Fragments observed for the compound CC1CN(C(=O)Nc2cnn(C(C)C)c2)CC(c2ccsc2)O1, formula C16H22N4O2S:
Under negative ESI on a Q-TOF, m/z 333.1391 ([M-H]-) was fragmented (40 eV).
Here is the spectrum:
82.9962	14
98.0620	21
110.9909	70
111.0276	98
123.0147	34
136.0220	30
138.0381	100
169.9836	23
